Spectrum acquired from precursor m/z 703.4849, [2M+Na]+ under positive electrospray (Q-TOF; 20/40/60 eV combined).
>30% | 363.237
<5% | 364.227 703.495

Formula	C17H32N4O3
